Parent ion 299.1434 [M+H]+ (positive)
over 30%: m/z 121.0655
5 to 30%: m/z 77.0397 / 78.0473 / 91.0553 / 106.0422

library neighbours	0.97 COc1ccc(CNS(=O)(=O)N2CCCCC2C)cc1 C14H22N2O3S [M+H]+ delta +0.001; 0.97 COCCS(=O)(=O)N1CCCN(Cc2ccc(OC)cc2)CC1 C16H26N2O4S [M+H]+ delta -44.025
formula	C14H22N2O3S
fragments	121.0655 C8H9O+; 106.0422 C7H6O+; 91.0553 C7H7+; 78.0473 C6H6+; 77.0397 C6H5+
diagnostic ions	121.0655 = methoxybenzyl, 91.0553 = benzyl/tropylium, 77.0397 = phenyl
smiles	COc1ccc(CNS(=O)(=O)N2CCCC(C)C2)cc1
instrument	Bruker timsTOF Pro 2
collision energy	60 eV
ccs	159.4
